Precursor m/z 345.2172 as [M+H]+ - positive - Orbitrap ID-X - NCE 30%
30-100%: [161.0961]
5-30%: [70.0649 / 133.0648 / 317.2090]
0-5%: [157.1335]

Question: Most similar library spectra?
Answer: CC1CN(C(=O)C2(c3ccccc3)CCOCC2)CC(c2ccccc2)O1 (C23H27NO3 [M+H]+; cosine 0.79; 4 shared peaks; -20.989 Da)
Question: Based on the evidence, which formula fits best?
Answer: C20H28N2O3
Question: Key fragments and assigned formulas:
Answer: 161.0961 C11H13O+; 133.0648 C9H9O+; 70.0649 C4H8N+
Question: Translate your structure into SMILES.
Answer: COc1ccc(C2(C(=O)N3CCC(N(C)C(C)=O)CC3)CCC2)cc1
